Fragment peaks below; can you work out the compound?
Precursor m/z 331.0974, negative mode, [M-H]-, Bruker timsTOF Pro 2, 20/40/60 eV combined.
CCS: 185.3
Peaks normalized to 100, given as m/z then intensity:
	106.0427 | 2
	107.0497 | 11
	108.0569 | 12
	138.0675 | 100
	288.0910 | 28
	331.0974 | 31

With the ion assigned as [M-H]-, the free molecule has mass 331.0974 + 1.0073 = 332.1047.
Accurate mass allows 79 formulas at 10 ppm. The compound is C16H17ClN4O2 (+2.0 ppm, 10 rings plus double bonds).
Sub-formulas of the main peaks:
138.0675 C6H8N3O-, loss of C10H8ClNO
108.0569 C5H6N3-, loss of C11H10ClNO2
Product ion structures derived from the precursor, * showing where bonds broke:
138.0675 *Nc1cc(COC)ncn1
108.0569 *Cc1cc(N*)ncn1
The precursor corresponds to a C16H17ClN4O2 species with structure COCc1cc(NC(=O)N2CCc3cc(Cl)ccc3C2)ncn1.
